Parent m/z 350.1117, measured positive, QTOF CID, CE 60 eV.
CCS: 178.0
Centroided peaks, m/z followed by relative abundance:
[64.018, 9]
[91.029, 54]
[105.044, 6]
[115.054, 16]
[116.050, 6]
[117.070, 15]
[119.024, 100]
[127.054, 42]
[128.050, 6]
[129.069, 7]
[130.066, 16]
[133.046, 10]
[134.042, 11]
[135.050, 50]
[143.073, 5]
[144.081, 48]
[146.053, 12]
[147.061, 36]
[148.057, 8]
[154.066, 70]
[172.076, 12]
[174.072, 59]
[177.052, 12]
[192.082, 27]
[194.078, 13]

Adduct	[M+H]+
Neutral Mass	349.1038
Precursor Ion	C17H15F3N3O2+
Fragments	192.082 C11H11FNO+, 154.066 C11H8N+, 144.081 C10H10N+, 127.054 C10H7+, 119.024 C6H3N2O+, 117.070 C9H9+, 115.054 C9H7+, 91.029 C5H3N2+
Formula	C17H14F3N3O2
Rdbe	11
Groups	amide; alcohol; nitrile; benzene ring; pyrrolidine; trifluoromethyl
Smiles	N#Cc1c[nH]c(C(=O)N2CC(O)CC2c2ccccc2C(F)(F)F)c1
